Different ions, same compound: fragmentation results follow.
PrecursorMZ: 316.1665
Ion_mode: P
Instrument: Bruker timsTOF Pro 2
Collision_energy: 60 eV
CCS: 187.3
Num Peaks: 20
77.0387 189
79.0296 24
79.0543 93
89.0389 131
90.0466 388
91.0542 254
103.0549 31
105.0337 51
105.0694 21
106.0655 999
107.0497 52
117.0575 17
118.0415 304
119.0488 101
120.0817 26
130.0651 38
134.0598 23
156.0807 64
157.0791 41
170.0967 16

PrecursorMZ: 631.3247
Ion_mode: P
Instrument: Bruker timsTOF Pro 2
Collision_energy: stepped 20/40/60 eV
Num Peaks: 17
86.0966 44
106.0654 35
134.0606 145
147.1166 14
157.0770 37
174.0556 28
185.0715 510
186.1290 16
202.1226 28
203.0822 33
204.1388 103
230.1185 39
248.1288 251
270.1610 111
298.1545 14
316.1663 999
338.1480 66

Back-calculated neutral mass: 315.1592 from 316.1665 as [M+H]+, 315.1587 from 631.3247 as [2M+H]+.
What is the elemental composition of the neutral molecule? C17H21N3O3
Assigned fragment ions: from the [2M+H]+ precursor, 316.1663 C17H22N3O3+, 270.1610 C16H20N3O+, 248.1288 C14H18NO3+, 185.0715 C11H9N2O+, 134.0606 C8H8NO+
Output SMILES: CCC(C)C(NC(=O)c1ccc(Cn2cccn2)cc1)C(=O)O
State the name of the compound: (2S,3S)-3-methyl-2-({4-[(1H-pyrazol-1-yl)methyl]phenyl}formamido)pentanoic acid
